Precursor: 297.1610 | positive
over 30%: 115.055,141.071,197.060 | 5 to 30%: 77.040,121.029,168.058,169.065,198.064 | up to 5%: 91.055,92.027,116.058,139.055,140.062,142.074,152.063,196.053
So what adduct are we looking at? [M+H]+
Give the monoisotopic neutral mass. 296.1525
What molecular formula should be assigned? C18H20N2O2
What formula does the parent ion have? C18H21N2O2+
Main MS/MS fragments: 197.060 C13H9O2+; 168.058 C12H8O+; 141.071 C11H9+
Characteristic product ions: 77.040 = phenyl
Any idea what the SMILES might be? NC1CCCN(C(=O)c2ccccc2Oc2ccccc2)C1
So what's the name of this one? 1-(2-phenoxybenzoyl)piperidin-3-amine
MS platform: Bruker timsTOF Pro 2
Collision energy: 60 eV
